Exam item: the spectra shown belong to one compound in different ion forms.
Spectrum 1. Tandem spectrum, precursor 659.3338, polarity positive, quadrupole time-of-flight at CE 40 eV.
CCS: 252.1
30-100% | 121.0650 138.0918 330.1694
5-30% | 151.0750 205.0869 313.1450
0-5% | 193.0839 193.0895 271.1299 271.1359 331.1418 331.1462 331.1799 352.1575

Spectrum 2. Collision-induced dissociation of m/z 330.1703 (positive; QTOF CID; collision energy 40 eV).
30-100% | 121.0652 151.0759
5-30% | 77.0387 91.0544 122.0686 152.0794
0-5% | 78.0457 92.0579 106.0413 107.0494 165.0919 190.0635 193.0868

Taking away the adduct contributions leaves 329.1633 from 659.3338 as [2M+H]+; 329.1630 from 330.1703 as [M+H]+.
formula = C19H23NO4
fragments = from the [M+H]+ precursor, 151.0759 C9H11O2+, 121.0652 C8H9O+, 91.0544 C7H7+, 77.0387 C6H5+
smiles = C(CC(=O)NCc1cccc(OC)c1)c1ccc(OC)c(OC)c1
name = 3-(3,4-dimethoxyphenyl)-N-[(3-methoxyphenyl)methyl]propanamide
